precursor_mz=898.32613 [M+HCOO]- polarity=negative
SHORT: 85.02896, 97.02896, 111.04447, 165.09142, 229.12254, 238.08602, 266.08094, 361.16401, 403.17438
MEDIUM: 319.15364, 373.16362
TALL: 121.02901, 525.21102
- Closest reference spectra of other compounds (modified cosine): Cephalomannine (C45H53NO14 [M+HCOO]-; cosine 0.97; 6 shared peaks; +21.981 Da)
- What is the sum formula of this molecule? C47H51NO14
- Into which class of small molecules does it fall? Lipids and lipid-like molecules > Prenol lipids > Diterpenoids
- Give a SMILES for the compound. OC(C(=O)OC1CC2(O)C(OC(=O)c3ccccc3)C3C4(OC(C)=O)COC4CC(O)C3(C)C(=O)C(OC(C)=O)C(=C1C)C2(C)C)C(NC(=O)c1ccccc1)c1ccccc1
- Name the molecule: 7-Epitaxol
- Where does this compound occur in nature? Taxus cuspidata, Taxus baccata, Taxus brevifolia, Taxus wallichiana and 6 more
- Instrument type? Orbitrap ID-X
- CE: merged NCE 15/20/60
